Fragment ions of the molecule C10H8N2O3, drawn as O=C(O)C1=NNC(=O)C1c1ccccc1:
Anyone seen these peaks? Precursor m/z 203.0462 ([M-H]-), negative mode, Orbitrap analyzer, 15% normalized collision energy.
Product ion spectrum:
41.9981   62 [CNO-] | 116.0500   100 [C8H6N-] | 117.0341   5 [C8H5O-] | 159.0556   14 [C9H7N2O-] | 203.0454   16 [C10H7N2O3-]
